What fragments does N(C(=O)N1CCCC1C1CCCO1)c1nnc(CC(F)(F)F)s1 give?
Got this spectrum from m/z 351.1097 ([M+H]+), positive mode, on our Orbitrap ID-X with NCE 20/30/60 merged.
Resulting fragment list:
(209.995 7%)
(168.102 10%)
(142.123 100%)
(140.107 24%)
(124.112 10%)
(96.081 6%)
(71.049 5%)
(70.065 8%)
